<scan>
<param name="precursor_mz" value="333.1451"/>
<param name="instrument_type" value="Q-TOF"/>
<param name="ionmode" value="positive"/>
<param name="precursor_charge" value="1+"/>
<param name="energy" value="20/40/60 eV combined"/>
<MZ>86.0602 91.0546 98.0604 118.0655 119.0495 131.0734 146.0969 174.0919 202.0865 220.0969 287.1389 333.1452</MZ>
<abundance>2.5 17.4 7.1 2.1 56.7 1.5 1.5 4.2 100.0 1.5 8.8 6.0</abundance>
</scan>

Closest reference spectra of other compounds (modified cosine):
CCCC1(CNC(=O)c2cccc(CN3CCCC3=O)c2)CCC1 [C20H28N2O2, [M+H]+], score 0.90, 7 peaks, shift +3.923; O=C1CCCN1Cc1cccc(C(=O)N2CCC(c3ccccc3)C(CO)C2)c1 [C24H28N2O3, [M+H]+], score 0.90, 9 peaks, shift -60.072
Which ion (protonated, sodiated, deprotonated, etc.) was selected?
[M+H]+
Proposed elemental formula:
C17H20N2O5
Can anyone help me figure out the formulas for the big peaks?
287.1389 C16H19N2O3+, 202.0865 C12H12NO2+, 119.0495 C8H7O+, 98.0604 C5H8NO+, 91.0546 C7H7+
Which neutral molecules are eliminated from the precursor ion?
CH2O2 (formic acid (or H2O + CO)) to 287.1389
Notable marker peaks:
91.0546 = benzyl/tropylium
SMILES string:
O=C(O)C1COCCN1C(=O)c1cccc(CN2CCCC2=O)c1
Identified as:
4-{3-[(2-oxopyrrolidin-1-yl)methyl]benzoyl}morpholine-3-carboxylic acid
